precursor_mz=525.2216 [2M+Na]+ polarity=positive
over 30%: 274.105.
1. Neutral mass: 251.1158
2. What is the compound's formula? C13H17NO4
3. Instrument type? Bruker timsTOF Pro 2
4. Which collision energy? 40 eV
5. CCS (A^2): 227.8
